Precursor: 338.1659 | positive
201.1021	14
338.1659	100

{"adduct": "[M+H]+", "candidate_formulas": "C20H20FN3O (-1.2 ppm), C23H19N3 (+2.2 ppm), C16H29Cl2NO2 (+3.2 ppm), C11H23N5O7 (-3.3 ppm), C15H29ClNO3P (+3.8 ppm); 19 CHNOPSFCl formulas within 5 ppm", "formula": "C20H20FN3O", "smiles": "Cc1cc(N2CCN(c3ccc(F)cc3)CC2)nc2cc(O)ccc12", "instrument": "Orbitrap ID-X", "collision_energy": "20% (normalized)"}
